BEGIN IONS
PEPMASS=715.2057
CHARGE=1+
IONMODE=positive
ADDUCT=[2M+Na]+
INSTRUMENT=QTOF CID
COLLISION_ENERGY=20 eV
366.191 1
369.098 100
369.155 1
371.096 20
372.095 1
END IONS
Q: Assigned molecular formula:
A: C18H19ClN2O3
Q: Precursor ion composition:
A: C36H38Cl2N4NaO6+
Q: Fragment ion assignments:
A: 369.098 C18H19ClN2NaO3+
